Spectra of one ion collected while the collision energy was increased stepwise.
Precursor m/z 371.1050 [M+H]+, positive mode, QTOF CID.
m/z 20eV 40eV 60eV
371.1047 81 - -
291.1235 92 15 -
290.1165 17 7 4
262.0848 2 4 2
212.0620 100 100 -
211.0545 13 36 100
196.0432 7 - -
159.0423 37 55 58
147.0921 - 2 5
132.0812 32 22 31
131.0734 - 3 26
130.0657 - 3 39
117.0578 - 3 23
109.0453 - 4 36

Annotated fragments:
291.1235 C17H16F3N+; 290.1165 C17H15F3N+; 159.0423 C8H6F3+; 132.0812 C9H10N+; 131.0734 C9H9N+; 130.0657 C9H8N+; 117.0578 C8H7N+; 109.0453 C7H6F+
Elemental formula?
C17H17F3N2O2S
Structure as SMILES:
NS(=O)(=O)c1ccc2c(c1)N(Cc1ccc(C(F)(F)F)cc1)CCC2
